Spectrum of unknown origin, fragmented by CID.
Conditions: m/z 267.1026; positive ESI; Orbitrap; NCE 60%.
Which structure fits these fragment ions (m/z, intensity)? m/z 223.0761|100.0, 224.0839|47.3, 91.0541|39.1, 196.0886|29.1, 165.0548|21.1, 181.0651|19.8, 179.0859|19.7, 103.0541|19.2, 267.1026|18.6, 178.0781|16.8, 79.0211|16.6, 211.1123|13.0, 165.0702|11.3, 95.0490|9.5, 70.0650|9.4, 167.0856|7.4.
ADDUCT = [M+H]+
FORMULA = C17H14O3
SMILES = COc1cc(C)c2c(=O)c(-c3ccccc3)coc2c1
NAME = 5-Methyl-7-methoxyisoflavone
